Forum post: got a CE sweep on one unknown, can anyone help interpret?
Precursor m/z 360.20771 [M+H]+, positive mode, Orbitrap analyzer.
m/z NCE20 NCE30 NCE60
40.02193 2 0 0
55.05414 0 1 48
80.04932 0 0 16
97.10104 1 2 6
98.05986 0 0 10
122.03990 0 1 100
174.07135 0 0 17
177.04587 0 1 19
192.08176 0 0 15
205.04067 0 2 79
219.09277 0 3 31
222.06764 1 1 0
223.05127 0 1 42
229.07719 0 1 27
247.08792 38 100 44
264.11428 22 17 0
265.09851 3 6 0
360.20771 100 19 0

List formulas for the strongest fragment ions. 264.11428 C13H15FN3O2+, 247.08792 C13H12FN2O2+, 229.07719 C13H10FN2O+, 219.09277 C12H12FN2O+, 205.04067 C10H6FN2O2+, 177.04587 C9H6FN2O+, 98.05986 C5H8NO+, 80.04932 C5H6N+. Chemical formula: C20H26FN3O2. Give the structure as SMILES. CCCOc1cn(-c2ccc(F)cc2)nc1C(=O)NC1CCCCC1C.
